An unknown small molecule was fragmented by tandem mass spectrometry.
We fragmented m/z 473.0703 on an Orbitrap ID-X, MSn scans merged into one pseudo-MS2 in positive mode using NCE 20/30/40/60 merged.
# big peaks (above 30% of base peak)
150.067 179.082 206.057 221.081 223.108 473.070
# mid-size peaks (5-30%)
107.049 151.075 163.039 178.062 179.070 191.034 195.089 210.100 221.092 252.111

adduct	[M+H]+
formula	C22H21BrN2O5
smiles	COc1cc(OC)c(OC)cc1C=NNC(=O)COc1ccc2ccccc2c1Br
